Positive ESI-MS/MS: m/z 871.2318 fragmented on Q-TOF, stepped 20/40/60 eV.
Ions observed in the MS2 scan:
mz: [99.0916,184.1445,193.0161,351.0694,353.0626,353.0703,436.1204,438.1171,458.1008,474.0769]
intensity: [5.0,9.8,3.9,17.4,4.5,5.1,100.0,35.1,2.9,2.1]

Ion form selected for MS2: [2M+H]+
Which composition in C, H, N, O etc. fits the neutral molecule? C19H22ClN5O3S
Q: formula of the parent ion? C38H45Cl2N10O6S2+
Putative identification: 2-[4-(2-{[5-(2-chlorophenyl)-1,3,4-oxadiazol-2-yl]sulfanyl}acetyl)piperazin-1-yl]-N-cyclopropylacetamide
Report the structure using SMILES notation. O=C(CN1CCN(C(=O)CSc2nnc(-c3ccccc3Cl)o2)CC1)NC1CC1
